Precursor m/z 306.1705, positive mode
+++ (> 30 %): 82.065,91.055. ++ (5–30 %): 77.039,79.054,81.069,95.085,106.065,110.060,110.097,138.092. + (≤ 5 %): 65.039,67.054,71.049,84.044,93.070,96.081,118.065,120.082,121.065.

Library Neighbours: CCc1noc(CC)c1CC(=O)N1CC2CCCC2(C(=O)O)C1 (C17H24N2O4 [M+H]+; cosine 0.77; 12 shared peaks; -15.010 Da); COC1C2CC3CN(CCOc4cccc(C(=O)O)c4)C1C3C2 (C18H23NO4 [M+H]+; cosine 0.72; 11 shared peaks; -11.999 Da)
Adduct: [M+H]+
Neutral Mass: 305.1627
Formula: C17H23NO4
Smiles: COC(C(=O)N1CCCCC1CCC(=O)O)c1ccccc1
Name: 3-[1-(2-methoxy-2-phenylacetyl)piperidin-2-yl]propanoic acid
Instrument: Bruker timsTOF Pro 2
Collision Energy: 60 eV
Ccs: 164.8
